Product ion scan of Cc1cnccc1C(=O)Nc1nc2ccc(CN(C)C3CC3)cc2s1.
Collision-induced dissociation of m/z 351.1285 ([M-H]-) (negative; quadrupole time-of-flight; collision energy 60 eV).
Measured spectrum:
strong (>30%): 161.018 [C8H5N2S-] 162.025 [C8H6N2S-] 134.007 [C7H4NS-] 281.063 [C15H11N3OS-]
medium (5-30%): 177.012 [C8H5N2OS-] 121.000
weak (<5%): 176.003
Collision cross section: 194.6
